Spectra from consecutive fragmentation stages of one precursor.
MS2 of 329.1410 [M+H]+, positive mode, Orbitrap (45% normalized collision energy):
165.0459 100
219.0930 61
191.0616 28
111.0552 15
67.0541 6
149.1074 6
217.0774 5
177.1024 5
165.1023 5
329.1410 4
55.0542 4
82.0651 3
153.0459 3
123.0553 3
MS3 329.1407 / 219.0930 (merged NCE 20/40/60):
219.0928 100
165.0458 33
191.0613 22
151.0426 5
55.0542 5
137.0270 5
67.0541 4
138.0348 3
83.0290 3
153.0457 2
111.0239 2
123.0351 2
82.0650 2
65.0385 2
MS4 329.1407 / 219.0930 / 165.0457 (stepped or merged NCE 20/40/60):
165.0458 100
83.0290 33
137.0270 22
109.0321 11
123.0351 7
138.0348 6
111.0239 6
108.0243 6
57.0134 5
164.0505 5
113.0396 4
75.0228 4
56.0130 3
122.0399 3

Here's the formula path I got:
C17H18FN4O2+, minus C5H6N2O gives C12H12FN2O+, minus C4H6 gives C8H6FN2O+
{"formula": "C17H17FN4O2", "smiles": "c1cc(C)nnc1OCC1CCN(c2nc3ccc(F)cc3o2)C1"}
